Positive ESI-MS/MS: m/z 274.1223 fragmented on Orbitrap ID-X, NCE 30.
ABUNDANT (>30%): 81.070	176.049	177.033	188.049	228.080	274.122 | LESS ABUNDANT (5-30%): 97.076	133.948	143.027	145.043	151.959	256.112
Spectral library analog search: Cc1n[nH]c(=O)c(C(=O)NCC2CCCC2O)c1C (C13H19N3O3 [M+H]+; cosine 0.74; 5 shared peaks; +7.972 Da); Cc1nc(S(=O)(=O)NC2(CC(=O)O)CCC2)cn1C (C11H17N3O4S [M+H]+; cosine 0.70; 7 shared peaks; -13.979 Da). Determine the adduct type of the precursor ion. [M+H]+. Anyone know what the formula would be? C11H19N3O3S. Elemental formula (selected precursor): C11H20N3O3S+. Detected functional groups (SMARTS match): alcohol; sulfonamide; pyrrolidine; imidazole. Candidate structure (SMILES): Cc1nc(S(=O)(=O)N2CCCC2CCO)cn1C.
